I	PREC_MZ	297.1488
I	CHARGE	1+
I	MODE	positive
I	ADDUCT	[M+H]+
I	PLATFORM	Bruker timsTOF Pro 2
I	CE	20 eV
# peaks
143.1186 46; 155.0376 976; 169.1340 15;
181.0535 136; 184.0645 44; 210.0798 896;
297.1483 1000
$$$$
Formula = C14H21ClN4O
Smiles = CCCNC(=O)CN1CCN(c2cc(Cl)ccn2)CC1
